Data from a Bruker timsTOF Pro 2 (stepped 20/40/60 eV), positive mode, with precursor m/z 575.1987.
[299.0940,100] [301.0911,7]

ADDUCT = [2M+Na]+
FORMULA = C13H16N4OS
